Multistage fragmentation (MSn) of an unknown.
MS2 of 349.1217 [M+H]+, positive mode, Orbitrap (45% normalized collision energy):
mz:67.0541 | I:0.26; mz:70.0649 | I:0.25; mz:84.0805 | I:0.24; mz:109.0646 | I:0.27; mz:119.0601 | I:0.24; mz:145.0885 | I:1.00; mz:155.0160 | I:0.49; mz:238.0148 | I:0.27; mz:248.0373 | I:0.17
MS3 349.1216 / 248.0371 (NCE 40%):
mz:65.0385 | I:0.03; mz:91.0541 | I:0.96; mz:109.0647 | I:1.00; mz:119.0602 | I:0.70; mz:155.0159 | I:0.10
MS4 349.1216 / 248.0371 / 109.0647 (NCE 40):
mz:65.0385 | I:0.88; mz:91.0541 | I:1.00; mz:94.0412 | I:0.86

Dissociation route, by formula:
C17H21N2O4S+, minus C5H11NO gives C12H10NO3S+
Question: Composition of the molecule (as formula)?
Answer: C17H20N2O4S
Question: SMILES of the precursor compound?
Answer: Cc1ccc(S(=O)(=O)n2ccc(C(=O)N3CCC(CO)C3)c2)cc1
Question: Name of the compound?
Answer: {1-[1-(4-methylbenzenesulfonyl)-1H-pyrrole-3-carbonyl]pyrrolidin-3-yl}methanol
